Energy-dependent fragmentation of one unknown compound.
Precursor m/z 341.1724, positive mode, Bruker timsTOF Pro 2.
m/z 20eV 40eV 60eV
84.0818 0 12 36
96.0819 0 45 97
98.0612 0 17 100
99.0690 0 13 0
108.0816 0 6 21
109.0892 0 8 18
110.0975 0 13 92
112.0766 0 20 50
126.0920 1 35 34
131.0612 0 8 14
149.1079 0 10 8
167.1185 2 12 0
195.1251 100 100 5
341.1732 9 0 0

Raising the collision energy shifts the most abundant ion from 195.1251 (C9H15N4O+) to 98.0612 (C5H8NO+).
{"adduct": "[M+H]+", "formula": "C17H20N6O2", "smiles": "OC1(Cn2ccnn2)CCCN(Cc2nc(-c3ccccc3)no2)C1"}
